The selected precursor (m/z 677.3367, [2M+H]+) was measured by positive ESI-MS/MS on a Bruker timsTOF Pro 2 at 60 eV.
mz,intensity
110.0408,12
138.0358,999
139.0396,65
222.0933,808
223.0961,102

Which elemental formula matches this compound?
C17H23FN2O4
